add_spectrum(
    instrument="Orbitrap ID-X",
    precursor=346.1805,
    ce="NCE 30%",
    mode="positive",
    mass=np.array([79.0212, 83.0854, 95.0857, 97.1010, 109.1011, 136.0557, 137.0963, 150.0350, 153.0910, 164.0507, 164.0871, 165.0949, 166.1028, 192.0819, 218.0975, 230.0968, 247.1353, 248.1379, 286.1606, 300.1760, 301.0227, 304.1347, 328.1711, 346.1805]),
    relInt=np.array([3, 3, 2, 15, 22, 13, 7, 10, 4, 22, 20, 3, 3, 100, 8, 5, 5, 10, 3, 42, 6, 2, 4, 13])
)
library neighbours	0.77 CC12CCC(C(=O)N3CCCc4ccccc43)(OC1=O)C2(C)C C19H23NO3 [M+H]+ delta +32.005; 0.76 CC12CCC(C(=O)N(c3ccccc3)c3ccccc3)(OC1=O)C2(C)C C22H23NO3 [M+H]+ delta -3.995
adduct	[M+H]+
neutral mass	345.1740
candidate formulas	C20H24FNO3 (-2.3 ppm), C12H26ClF2N5O2 (-3.1 ppm), C13H29F2N3OS2 (+3.5 ppm), C13H30ClFN3O2P (-4.6 ppm); 23 CHNOPSFCl formulas within 5 ppm
formula	C20H24FNO3
precursor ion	C20H25FNO3+
fragments	300.1760 C19H23FNO+; 192.0819 C11H11FNO+; 164.0871 C10H11FN+; 164.0507 C9H7FNO+; 109.1011 C8H13+
smiles	CC1CCc2cc(F)ccc2N1C(=O)C12CCC(C)(C(=O)O1)C2(C)C
